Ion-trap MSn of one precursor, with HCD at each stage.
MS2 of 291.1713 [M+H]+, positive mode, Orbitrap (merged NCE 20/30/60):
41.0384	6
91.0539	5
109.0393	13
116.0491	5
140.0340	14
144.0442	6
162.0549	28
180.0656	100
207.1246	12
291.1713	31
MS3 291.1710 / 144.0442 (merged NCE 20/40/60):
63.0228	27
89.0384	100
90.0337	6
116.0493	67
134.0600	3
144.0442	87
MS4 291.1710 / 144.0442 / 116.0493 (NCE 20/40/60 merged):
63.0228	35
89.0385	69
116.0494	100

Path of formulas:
C16H23N2O3+, minus C7H17NO2 gives C9H6NO+, minus CO gives C8H6N+
1. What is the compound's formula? C16H22N2O3
2. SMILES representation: CC1CN(C(=O)c2cccn(C3CC3)c2=O)C(C)C(C)O1
